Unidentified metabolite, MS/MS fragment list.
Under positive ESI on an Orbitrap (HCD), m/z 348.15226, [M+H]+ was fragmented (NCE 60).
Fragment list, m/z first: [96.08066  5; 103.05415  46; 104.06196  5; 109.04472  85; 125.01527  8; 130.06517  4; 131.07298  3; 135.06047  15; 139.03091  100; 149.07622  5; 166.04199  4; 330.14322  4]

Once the [M+H]+ adduct is accounted for, M = 348.15226 - 1.0073 = 347.1450 Da.
31 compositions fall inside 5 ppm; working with C20H23ClFNO (-0.7 ppm; RDBE 9).
Fragments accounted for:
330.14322 C20H22ClFN+, loss of water (H2O)
149.07622 C10H10F+, loss of C10H14ClNO
139.03091 C8H8Cl+, loss of C12H16FNO
135.06047 C9H8F+, loss of C11H16ClNO
125.01527 C7H6Cl+, loss of C13H18FNO; chlorobenzyl
109.04472 C7H6F+, loss of C13H18ClNO; fluorobenzyl
104.06196 C8H8+, loss of C12H16ClFNO
103.05415 C8H7+, loss of C12H17ClFNO
96.08066 C6H10N+, loss of C14H14ClFO
Which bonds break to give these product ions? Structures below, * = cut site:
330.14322 *C(CN1CCC(Cc2ccc(F)cc2)CC1)c1ccc(Cl)cc1
139.03091 *CC(*)c1ccc(Cl)cc1
125.01527 *C(*)c1ccc(Cl)cc1
109.04472 *Cc1ccc(F)cc1
Here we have Eliprodil, C20H23ClFNO, whose SMILES is OC(CN1CCC(Cc2ccc(F)cc2)CC1)c1ccc(Cl)cc1.
Which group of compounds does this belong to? Benzylpiperidines
